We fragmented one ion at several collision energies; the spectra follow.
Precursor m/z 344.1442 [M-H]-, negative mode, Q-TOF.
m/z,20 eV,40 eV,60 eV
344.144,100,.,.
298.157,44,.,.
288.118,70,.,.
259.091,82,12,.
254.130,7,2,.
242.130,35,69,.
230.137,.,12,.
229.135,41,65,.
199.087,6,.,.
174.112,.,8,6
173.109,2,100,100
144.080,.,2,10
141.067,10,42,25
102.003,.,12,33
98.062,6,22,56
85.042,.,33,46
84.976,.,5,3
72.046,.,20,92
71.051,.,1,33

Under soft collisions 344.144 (C18H22N3O2S-) leads; under hard collisions 173.109 (C11H13N2-) leads.
{"formula": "C18H23N3O2S", "smiles": "CCC(=O)N1CSCC1C(=O)NCCc1c[nH]c2cc(C)ccc12"}
